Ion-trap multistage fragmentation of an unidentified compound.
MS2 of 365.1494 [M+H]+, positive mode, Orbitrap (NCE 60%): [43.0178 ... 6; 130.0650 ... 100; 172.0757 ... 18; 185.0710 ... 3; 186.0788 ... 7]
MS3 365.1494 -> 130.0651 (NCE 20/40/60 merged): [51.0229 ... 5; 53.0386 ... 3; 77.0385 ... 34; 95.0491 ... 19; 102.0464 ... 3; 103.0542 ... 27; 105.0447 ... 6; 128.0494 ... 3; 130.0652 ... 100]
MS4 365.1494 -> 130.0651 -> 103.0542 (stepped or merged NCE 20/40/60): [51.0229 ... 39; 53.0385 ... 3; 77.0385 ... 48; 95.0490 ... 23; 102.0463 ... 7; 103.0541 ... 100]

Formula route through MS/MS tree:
C21H21N2O4+ -(C12H13NO4)-> C9H8N+ -(CHN)-> C8H7+
FORMULA: C21H20N2O4
CLASS: Carboxylic acids and derivatives / Amino acids, peptides, and analogues
SMILES: CC(=O)c1cn(CC(=O)NC(Cc2ccccc2)C(=O)O)c2ccccc12
NAME: EiM08-11072
